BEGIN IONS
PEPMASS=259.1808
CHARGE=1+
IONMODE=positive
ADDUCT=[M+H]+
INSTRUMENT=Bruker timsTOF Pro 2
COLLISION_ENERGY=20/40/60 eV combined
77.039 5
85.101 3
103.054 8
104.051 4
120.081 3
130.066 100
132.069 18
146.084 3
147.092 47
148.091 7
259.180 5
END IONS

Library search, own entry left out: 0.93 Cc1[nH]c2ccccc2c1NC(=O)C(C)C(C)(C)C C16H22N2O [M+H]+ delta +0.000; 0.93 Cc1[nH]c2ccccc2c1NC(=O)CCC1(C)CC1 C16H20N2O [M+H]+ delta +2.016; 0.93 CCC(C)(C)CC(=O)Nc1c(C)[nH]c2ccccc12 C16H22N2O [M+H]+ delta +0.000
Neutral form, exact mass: 258.1732
Candidate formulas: C16H22N2O (+1.2 ppm), C13H23FN2O2 (-3.2 ppm), C14H27O2P (-5.2 ppm); 7 CHNOPSFCl formulas within 10 ppm
Determine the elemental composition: C16H22N2O
Candidate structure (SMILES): CCC(CC)CC(=O)Nc1c(C)[nH]c2ccccc12
